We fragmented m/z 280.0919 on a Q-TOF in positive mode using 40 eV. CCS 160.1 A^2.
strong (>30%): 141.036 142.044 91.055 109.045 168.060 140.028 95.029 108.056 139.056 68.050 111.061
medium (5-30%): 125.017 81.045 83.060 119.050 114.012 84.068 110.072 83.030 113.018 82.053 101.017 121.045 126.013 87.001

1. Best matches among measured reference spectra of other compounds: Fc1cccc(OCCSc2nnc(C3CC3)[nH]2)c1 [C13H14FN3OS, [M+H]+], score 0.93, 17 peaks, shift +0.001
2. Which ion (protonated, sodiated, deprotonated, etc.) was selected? [M+H]+
3. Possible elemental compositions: C13H14FN3OS (+1.7 ppm), C10H15F2N3O2S (-2.4 ppm), C10H12F3N3O3 (+5.5 ppm); 32 CHNOPSFCl formulas within 10 ppm
4. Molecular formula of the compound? C13H14FN3OS
5. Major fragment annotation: 142.044 C5H8N3S+, 109.045 C7H6F+, 108.056 C5H6N3+, 95.029 C6H4F+, 91.055 C7H7+
6. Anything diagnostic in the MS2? 109.045 = fluorobenzyl
7. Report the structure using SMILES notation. C(CSc1nnc(C2CC2)[nH]1)Oc1ccccc1F
